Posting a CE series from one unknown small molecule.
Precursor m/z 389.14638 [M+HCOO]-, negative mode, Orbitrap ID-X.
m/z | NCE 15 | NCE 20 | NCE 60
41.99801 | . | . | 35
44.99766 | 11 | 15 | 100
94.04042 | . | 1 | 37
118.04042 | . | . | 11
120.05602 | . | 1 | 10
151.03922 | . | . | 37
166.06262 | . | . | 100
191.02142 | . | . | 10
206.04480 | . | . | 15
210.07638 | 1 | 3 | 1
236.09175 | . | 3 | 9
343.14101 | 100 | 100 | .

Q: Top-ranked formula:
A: C17H20N4O4
Q: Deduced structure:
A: COc1cc(C(=O)NC2CN(c3cnccn3)C2)cc(OC)c1OC
